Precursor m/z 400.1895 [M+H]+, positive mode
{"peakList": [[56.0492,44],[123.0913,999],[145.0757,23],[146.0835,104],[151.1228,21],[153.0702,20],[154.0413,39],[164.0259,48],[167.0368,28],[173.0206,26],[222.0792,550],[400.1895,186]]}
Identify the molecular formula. C21H26ClN5O. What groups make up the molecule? amide, benzene ring, pyrazole, aryl chloride. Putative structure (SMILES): Cc1nn(-c2ccc(Cl)cc2)c(NC(=O)C(C)Cc2c(C)nn(C)c2C)c1C. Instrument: Orbitrap ID-X. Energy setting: merged NCE 20/45/60.
